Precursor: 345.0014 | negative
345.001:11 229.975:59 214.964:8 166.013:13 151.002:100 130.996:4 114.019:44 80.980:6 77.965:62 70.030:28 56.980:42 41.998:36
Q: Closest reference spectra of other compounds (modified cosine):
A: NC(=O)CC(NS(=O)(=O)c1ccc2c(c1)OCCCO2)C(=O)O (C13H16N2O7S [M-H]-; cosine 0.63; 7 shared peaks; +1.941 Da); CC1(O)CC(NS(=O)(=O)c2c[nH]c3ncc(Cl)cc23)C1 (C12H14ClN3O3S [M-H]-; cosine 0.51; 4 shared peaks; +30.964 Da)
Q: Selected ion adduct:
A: [M-H]-
Q: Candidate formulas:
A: C12H11FN2O5S2 (-1.9 ppm), C8H7F5N6S2 (-2.0 ppm), C7H10Cl2F2N8S (-2.2 ppm), C16H6N6S2 (-2.5 ppm); 71 CHNOPSFCl formulas within 5 ppm
Q: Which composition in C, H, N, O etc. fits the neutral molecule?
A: C12H11FN2O5S2
Q: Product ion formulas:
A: 229.975 C8H5FNO2S2-; 151.002 C8H4FS-; 114.019 C4H4NO3-; 77.965 NO2S-; 41.998 CNO-
Q: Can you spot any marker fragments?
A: 41.998 = cyanate
Q: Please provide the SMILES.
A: NC(=O)CC(NS(=O)(=O)c1cc2cc(F)ccc2s1)C(=O)O
Q: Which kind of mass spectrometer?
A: Orbitrap ID-X, MSn scans merged into one pseudo-MS2
Q: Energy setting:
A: stepped or merged NCE 20/30/40/60
